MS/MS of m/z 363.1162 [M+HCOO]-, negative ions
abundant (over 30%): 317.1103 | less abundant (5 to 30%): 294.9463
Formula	C17H16F2N2O2
Fragments	317.1103 C17H15F2N2O2-
Instrument	Orbitrap ID-X
Collision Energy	15% (normalized)
